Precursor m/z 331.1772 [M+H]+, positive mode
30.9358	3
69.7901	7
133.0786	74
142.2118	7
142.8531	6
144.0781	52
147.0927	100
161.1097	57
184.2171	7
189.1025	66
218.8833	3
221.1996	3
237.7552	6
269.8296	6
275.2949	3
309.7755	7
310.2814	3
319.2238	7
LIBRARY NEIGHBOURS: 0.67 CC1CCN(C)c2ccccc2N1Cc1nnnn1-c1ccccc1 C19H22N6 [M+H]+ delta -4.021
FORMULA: C17H22N4O3
SMILES: NC(=O)C1CCCN1Cc1cccc(NC(=O)C2CCC(=O)N2)c1
INSTRUMENT: Bruker timsTOF Pro 2
COLLISION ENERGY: 60 eV
CCS: 241.5
